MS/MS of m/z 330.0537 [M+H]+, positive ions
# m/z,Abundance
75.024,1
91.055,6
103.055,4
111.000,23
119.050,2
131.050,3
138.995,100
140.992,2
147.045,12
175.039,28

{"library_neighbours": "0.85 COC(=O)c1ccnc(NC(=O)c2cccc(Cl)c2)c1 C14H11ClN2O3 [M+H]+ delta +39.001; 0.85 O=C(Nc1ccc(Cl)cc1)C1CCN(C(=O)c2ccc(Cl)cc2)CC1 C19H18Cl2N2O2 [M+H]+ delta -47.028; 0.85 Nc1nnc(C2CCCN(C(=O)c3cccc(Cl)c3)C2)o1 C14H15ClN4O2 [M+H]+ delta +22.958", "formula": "C17H12ClNO4", "precursor_ion": "C17H13ClNO4+", "name": "3-{[(2-chlorophenyl)formamido]methyl}-1-benzofuran-2-carboxylic acid", "smiles": "O=C(NCc1c(C(=O)O)oc2ccccc12)c1ccccc1Cl", "instrument": "Bruker timsTOF Pro 2", "collision_energy": "40 eV", "ccs": "171.3"}
